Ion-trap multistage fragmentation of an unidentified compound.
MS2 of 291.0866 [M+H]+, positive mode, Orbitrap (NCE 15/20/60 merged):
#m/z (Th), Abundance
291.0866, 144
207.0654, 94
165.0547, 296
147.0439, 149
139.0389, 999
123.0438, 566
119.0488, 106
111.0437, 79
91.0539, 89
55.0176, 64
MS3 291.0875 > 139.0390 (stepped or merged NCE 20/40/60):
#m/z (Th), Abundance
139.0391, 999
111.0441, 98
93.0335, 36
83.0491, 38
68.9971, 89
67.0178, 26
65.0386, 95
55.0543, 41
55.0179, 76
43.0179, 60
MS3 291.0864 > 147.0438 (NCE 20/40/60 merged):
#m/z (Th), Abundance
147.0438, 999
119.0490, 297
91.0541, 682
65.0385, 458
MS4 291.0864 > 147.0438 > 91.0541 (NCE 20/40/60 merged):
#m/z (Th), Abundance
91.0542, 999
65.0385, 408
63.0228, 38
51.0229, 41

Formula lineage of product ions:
C15H15O6+ -(C8H8O3)-> C7H7O3+
C15H15O6+ -(C6H8O4)-> C9H7O2+ -(C2O2)-> C7H7+
1. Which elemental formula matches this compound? C15H14O6
2. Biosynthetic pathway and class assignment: Shikimates and Phenylpropanoids; Flavonoids
3. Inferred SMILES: Oc1cc(O)c2c(c1)OC(c1ccc(O)c(O)c1)C(O)C2
4. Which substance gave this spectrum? (+)-catechin
5. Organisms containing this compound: Camellia sinensis, Vitis vinifera, among others
